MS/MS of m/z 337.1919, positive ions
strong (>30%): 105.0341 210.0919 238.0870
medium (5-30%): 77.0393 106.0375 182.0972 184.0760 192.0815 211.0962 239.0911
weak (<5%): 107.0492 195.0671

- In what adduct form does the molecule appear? [M+H-H2O]+
- Exact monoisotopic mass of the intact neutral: 354.1943
- State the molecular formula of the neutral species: C21H26N2O3
- Determine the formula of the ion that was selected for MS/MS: C21H25N2O2+
- Interpreted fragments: 238.0870 C15H12NO2+, 210.0919 C14H12NO+, 105.0341 C7H5O+
- Does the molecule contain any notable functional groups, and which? amide, alcohol, benzene ring
- Resolved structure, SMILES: CCN(CC(C)(C)O)C(=O)c1ccc(C)c(NC(=O)c2ccccc2)c1
- MS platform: Bruker timsTOF Pro 2
- Energy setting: 40 eV
- Collision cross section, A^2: 187.0
